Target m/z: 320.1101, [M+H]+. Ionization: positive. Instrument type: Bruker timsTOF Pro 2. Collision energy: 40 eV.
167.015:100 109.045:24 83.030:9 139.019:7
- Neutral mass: 319.1020
- Candidate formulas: C14H16F3NO4 (-1.0 ppm), C17H15F2NO3 (+2.6 ppm), C13H22NO4PS (+6.6 ppm), C14H19F2NO3S (-8.0 ppm); 55 CHNOPSFCl formulas within 10 ppm
- Composition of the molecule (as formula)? C17H15F2NO3
- Can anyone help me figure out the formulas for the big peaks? 167.015 C8H4FO3+, 139.019 C7H4FO2+
- Please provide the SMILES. O=C(O)c1ccc(C(=O)NCCCc2cccc(F)c2)c(F)c1
